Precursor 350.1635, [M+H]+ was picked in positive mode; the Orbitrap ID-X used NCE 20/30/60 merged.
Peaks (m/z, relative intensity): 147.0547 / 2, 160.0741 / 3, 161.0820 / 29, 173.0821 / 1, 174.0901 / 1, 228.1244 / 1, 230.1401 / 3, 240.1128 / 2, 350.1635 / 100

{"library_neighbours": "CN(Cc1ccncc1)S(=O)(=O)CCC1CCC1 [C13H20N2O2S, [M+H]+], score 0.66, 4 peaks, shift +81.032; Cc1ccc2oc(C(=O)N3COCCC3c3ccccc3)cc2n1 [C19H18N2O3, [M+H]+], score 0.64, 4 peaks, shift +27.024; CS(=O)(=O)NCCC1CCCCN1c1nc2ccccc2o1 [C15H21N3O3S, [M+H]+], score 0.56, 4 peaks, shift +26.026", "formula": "C16H23N5O2S", "fragments": "161.0820 C8H9N4+; 160.0741 C8H8N4+", "smiles": "CCCCS(=O)(=O)N1CCN(c2ccc(-n3cccc3)nn2)CC1"}
